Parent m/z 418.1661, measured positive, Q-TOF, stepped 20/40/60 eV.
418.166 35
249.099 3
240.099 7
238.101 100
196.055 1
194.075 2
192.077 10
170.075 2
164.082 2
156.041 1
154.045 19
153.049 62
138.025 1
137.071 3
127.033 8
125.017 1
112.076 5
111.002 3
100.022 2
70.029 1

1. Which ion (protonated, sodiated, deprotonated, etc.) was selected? [M+H]+
2. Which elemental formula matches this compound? C18H23N7O3S
3. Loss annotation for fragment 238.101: C7H8N4O2
4. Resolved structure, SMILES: Cn1c(=O)c2c(ncn2CCCC(=O)N2CCN(c3nccs3)CC2)n(C)c1=O
